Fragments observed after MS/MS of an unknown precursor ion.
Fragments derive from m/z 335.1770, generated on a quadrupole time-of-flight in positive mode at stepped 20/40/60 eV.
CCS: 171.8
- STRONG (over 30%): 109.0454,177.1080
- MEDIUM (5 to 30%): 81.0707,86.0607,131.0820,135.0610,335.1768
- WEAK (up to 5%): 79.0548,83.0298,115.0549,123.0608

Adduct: [M+H]+
Formula: C18H23FN2O3
Name: 4-[1-(3-fluorophenyl)cyclohexanecarbonyl]morpholine-2-carboxamide
Smiles: NC(=O)C1CN(C(=O)C2(c3cccc(F)c3)CCCCC2)CCO1
